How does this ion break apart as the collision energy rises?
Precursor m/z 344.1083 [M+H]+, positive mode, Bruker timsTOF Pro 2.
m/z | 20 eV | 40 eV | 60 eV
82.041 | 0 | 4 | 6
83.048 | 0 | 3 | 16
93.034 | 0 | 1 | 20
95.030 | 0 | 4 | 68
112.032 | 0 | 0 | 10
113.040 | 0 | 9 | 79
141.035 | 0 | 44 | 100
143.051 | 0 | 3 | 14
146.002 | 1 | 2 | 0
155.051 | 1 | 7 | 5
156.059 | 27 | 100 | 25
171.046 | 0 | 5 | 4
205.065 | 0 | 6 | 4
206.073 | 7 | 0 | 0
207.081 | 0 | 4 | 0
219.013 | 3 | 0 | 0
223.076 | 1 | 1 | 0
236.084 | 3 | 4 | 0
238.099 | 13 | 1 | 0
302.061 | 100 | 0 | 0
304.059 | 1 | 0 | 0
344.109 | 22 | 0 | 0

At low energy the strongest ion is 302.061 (C11H13FN3O4S+), but at high energy 141.035 (C7H6FO2+) outgrows it.
{"fragments": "302.061 C11H13FN3O4S+; 143.051 C7H8FO2+; 141.035 C7H6FO2+; 113.040 C6H6FO+; 95.030 C6H4F+", "formula": "C14H18FN3O4S", "smiles": "COc1cc(F)c(S(=O)(=O)Nc2ccnn2C(C)C)cc1OC"}
